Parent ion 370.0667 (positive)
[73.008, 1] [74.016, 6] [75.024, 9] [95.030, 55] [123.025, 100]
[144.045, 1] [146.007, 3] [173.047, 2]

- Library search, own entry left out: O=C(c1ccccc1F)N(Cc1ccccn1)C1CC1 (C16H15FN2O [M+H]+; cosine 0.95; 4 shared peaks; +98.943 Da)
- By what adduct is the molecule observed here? [M+H]+
- Exact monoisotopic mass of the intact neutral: 369.0583
- Molecular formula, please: C18H12FN3O3S
- Product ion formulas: 95.030 C6H4F+
- Compound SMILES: O=C1COc2ccc(-c3csc(NC(=O)c4ccccc4F)n3)cc2N1
- Instrument: Bruker timsTOF Pro 2
- CE: 60 eV
- Collision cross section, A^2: 186.1
